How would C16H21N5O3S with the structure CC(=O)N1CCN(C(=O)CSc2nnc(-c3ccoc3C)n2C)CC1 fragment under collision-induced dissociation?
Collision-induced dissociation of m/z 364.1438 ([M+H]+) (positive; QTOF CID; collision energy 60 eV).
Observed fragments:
**tall (> 30 %)** 109.0290 122.0605
**medium (5–30 %)** 77.0391 85.0768 [C4H9N2+] 99.0922 [C5H11N2+] 107.0370 107.0494 108.0446 [C6H6NO+] 135.0560 [C7H7N2O+] 163.0508 164.0824 [C8H10N3O+] 194.0387 [C8H8N3OS+]
